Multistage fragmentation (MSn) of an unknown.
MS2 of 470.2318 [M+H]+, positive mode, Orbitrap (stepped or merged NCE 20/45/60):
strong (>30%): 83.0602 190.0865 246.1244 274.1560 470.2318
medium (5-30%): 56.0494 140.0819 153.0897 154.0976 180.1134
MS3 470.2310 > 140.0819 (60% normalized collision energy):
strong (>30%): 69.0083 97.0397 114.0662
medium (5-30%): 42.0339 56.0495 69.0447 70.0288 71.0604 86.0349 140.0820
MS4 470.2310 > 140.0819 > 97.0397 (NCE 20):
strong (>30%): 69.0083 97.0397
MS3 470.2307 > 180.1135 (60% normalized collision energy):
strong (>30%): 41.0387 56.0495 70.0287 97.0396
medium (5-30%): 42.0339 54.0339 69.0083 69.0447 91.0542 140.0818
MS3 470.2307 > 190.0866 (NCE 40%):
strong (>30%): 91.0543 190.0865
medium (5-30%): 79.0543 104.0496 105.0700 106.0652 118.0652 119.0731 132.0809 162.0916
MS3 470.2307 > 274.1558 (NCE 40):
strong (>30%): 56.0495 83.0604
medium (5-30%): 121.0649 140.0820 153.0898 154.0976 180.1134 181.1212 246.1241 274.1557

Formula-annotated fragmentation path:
C25H33ClN5O2+ -(C19H23ClN2O)-> C6H10N3O+ -(C2H5N)-> C4H5N2O+
C25H33ClN5O2+ -(C16H19ClN2O)-> C9H14N3O+
C25H33ClN5O2+ -(C10H13ClN2)-> C15H20N3O2+
1. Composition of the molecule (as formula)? C25H32ClN5O2
2. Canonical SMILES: CCc1nn(CCCN2CCN(c3cccc(Cl)c3)CC2)c(=O)n1CCOc1ccccc1
3. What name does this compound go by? nefazodone
